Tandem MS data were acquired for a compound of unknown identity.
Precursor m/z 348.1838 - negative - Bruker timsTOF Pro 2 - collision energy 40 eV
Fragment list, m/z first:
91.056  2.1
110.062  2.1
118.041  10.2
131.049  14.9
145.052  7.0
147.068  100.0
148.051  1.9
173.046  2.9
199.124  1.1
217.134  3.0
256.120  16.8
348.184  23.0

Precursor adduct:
[M-H]-
Give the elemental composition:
C20H23N5O
What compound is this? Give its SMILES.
n1cccc2nc(CNC(=O)C3CCCCN3Cc3ccccc3)[nH]c12
